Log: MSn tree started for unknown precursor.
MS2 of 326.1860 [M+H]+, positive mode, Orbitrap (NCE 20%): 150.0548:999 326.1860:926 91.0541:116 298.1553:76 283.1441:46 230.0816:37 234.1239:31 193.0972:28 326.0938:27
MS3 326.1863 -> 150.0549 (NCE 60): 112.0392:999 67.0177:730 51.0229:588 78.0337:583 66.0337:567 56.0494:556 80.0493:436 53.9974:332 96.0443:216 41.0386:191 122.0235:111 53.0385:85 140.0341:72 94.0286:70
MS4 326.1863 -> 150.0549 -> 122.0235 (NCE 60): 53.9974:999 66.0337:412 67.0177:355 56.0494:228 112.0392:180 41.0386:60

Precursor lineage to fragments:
C19H24N3O2+ -(C11H16N2)-> C8H8NO2+ -(C2H4)-> C6H4NO2+
Question: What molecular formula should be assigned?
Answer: C19H23N3O2
Question: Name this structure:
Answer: (4-benzylpiperazin-1-yl)-(2-ethoxypyridin-3-yl)methanone
Question: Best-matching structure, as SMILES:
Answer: C(=O)(c1cccnc1OCC)N1CCN(Cc2ccccc2)CC1
